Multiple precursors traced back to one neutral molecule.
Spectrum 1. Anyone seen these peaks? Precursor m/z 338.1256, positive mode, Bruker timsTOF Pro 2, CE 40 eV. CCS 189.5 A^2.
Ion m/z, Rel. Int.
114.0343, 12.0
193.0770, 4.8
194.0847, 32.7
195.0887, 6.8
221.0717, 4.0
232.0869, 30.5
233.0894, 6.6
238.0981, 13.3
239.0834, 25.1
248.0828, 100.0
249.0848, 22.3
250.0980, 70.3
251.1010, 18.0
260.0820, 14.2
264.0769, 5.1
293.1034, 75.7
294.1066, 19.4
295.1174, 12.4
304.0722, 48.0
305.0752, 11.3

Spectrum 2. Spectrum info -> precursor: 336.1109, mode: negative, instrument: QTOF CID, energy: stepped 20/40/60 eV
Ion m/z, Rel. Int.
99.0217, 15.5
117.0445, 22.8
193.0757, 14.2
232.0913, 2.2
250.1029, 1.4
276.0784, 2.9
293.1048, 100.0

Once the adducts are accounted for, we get 337.1183 from 338.1256 as [M+H]+, 337.1182 from 336.1109 as [M-H]-.
1. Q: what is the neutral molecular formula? C17H15N5O3
2. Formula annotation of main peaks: from the [M+H]+ precursor, 304.0722 C17H10N3O3+, 293.1034 C16H13N4O2+, 250.0980 C15H12N3O+, 248.0828 C15H10N3O+, 194.0847 C13H10N2+
3. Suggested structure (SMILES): NC(=O)C(NC(=O)c1ccc(-n2cnc3ccccc32)cc1)C(N)=O
